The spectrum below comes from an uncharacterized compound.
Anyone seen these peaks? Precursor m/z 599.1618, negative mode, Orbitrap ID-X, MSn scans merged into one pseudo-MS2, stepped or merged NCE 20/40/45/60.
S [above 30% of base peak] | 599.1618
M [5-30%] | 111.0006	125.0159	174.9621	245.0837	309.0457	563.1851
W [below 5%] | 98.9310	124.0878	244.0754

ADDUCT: [M-H]-
PRECURSOR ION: C31H28ClN6O3S-
NEUTRAL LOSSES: ClH (hydrogen chloride) to 563.1851
FORMULA: C31H29ClN6O3S
RDBE: 20
CLASS: Organoheterocyclic compounds > Diazines > Pyrimidines and pyrimidine derivatives
GROUPS: secondary amine; aniline nitrogen; sulfonamide; benzene ring; pyridine; piperidine; pyrimidine
NAME: Kira8
SMILES: Cc1ccc2c(NS(=O)(=O)c3ccccc3Cl)cccc2c1Oc1ncccc1-c1ccnc(NC2CCCNC2)n1
